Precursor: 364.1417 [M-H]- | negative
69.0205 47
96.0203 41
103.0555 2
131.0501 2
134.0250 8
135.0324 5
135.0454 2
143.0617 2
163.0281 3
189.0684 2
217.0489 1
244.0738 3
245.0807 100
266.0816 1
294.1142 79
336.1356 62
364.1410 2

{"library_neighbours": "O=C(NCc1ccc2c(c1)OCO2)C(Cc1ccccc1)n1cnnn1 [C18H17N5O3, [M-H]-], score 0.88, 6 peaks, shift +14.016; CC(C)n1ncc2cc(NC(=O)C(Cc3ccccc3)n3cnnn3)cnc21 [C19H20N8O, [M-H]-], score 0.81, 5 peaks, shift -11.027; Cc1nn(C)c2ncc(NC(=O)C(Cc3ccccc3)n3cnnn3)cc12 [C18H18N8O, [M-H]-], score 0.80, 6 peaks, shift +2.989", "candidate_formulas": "C19H19N5O3 (+0.5 ppm), C16H28FNO3S2 (-1.3 ppm), C15H23F3N3O2P (+2.7 ppm), C10H26F2N5O3PS (+7.6 ppm); 69 CHNOPSFCl formulas within 10 ppm", "formula": "C19H19N5O3", "fragments": "294.1142 C18H16NO3-, 135.0324 C5H3N4O-, 134.0250 C7H4NO2-, 96.0203 C3H2N3O-, 69.0205 CHN4-", "smiles": "c1c(CNC(=O)C(Cc2ccccc2)n2cnnn2)ccc2c1OCCO2", "instrument": "Bruker timsTOF Pro 2", "collision_energy": "20/40/60 eV combined", "ccs": "188.6"}
